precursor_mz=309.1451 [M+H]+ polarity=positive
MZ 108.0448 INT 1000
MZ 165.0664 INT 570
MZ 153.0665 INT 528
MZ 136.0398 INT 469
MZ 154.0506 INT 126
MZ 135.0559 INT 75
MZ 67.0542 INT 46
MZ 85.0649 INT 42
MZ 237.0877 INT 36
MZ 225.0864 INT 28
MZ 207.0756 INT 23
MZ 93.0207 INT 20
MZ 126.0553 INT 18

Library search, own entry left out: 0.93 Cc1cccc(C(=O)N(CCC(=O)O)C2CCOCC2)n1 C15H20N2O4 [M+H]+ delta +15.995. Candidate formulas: C15H20N2O5 (+2.0 ppm), C15H29ClS2 (-6.8 ppm), C8H20F4N6S (-9.1 ppm); 32 CHNOPSFCl formulas within 10 ppm. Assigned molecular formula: C15H20N2O5. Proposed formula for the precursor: C15H21N2O5+. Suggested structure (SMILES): COc1ccnc(C(=O)N(CCC(=O)O)C2CCOCC2)c1. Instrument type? Bruker timsTOF Pro 2. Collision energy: 40 eV. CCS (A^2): 170.2.
